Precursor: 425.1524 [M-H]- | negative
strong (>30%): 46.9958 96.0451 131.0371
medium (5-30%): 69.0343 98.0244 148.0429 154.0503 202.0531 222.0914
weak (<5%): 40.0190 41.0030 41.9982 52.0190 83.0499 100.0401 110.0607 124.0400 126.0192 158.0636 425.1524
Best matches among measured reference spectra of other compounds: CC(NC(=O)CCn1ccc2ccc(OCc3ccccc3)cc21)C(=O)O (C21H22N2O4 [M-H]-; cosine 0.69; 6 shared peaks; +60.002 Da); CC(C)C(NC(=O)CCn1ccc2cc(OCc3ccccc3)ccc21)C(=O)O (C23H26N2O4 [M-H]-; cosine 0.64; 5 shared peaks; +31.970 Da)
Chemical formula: C23H26N2O4S
What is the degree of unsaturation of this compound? 12
Compound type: Carboxylic acids and derivatives / Amino acids, peptides, and analogues
Inferred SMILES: CSCCC(NC(=O)CCn1ccc2ccc(OCc3ccccc3)cc21)C(=O)O
Which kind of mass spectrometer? Orbitrap ID-X, MSn scans merged into one pseudo-MS2
Which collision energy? stepped or merged NCE 20/30/40/60
